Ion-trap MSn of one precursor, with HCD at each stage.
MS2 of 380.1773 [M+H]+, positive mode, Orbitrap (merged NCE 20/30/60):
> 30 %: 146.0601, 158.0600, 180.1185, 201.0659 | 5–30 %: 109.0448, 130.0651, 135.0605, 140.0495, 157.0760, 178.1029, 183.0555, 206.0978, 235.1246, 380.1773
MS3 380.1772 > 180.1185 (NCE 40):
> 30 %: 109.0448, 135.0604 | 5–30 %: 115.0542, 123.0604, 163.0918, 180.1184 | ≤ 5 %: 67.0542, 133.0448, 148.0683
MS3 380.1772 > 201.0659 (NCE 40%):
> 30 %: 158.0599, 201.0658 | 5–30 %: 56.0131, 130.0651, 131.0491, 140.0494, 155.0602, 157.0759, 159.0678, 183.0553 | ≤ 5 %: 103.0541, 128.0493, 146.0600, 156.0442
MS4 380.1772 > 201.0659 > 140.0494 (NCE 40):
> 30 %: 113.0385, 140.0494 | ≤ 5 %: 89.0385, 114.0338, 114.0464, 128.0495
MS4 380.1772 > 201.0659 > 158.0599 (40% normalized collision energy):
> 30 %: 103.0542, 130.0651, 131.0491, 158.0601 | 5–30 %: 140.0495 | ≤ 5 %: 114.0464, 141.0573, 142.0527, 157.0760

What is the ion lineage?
C22H23FN3O2+ -(C11H8N2O2)-> C11H15FN+
C22H23FN3O2+ -(C11H14FN)-> C11H9N2O2+ -(CH3NO2)-> C10H6N+
C22H23FN3O2+ -(C11H14FN)-> C11H9N2O2+ -(CHNO)-> C10H8NO+
{"formula": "C22H22FN3O2", "smiles": "O=C(NCc1c[nH]c(=O)c2ccccc12)N1CCCCC1c1ccc(F)cc1"}
